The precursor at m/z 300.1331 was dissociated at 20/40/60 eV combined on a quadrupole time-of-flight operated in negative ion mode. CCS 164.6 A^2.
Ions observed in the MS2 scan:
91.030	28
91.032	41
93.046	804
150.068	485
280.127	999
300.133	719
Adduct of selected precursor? [M-H]-. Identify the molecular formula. C14H18F3N3O. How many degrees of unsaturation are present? 6. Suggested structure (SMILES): CNC(=O)c1cccnc1NC1CCCC(C(F)(F)F)C1. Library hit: N-methyl-2-{[3-(trifluoromethyl)cyclohexyl]amino}pyridine-3-carboxamide.
